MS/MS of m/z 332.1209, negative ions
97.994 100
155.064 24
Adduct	[M+Cl]-
Formula	C14H23N3O2S
Smiles	CC(C)(C)c1cnc(NC(=O)NC2CC(O)C2(C)C)s1
Instrument	Orbitrap ID-X
Collision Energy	NCE 60%
